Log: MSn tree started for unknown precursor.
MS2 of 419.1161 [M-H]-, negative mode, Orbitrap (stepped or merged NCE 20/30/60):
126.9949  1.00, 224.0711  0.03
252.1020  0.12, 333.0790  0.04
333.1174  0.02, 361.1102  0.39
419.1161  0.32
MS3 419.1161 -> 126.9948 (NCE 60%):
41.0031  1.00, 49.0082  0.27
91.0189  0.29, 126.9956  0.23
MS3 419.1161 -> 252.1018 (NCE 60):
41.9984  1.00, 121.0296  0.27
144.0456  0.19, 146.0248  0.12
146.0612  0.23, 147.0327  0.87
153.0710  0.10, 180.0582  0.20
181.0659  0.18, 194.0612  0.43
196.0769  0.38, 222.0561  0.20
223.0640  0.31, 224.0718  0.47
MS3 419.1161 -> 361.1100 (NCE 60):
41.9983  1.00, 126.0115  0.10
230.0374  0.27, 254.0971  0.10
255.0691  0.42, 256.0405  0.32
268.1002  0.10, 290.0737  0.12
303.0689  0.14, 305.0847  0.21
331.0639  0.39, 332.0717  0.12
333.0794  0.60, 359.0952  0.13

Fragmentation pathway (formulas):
C24H20ClN2O3- -(C18H16N2O2)-> C6H4ClO-
C24H20ClN2O3- -(C8H6ClNO)-> C16H14NO2-
C24H20ClN2O3- -(C2H2O2)-> C22H18ClN2O-
1. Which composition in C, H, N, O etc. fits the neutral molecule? C24H21ClN2O3
2. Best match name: N-(1-benzoyl-1,2,3,4-tetrahydroquinolin-7-yl)-2-(4-chlorophenoxy)acetamide
3. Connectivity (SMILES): O=C(COc1ccc(Cl)cc1)Nc1ccc2c(c1)N(C(=O)c1ccccc1)CCC2
